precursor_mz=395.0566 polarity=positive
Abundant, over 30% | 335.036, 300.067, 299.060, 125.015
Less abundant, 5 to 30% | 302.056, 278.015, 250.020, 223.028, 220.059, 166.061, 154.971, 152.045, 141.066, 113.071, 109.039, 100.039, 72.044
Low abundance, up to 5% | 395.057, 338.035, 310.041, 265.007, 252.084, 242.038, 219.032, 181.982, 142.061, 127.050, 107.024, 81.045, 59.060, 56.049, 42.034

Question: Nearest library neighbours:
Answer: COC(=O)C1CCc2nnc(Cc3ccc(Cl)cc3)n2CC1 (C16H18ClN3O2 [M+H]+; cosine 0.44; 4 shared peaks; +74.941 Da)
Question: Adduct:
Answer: [M+H]+
Question: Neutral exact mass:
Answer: 394.0503
Question: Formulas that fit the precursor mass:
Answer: C10H7F5N10S (-0.7 ppm), C16H15ClN4O4S (-2.4 ppm), C22H12F2O3S (+4.6 ppm); 113 CHNOPSFCl formulas within 5 ppm
Question: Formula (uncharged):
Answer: C16H15ClN4O4S
Question: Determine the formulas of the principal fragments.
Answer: 335.036 C14H12ClN4O2S+, 299.060 C14H11N4O2S+, 125.015 C7H6Cl+
Question: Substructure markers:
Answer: 125.015 = chlorobenzyl
Question: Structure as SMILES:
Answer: COC(=O)Cn1c(Sc2cccc(Cl)c2)nc2c(=O)n(C)c(=O)n(C)c21
Question: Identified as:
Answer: methyl {8-[(3-chlorophenyl)sulfanyl]-1,3-dimethyl-2,6-dioxo-1,2,3,6-tetrahydro-9H-purin-9-yl}acetate
Question: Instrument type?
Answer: Orbitrap ID-X
Question: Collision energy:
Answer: NCE 45
